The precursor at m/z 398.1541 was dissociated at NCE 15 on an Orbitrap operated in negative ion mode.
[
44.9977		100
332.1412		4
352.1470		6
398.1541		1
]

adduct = [M+HCOO]-
formula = C17H21F2N3O3
fragments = 352.1470 C17H20F2N3O3-, 332.1412 C17H19FN3O3-
smiles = O=C(NC1CC1)C1CCCN(C(=O)c2cccnc2OCC(F)F)C1
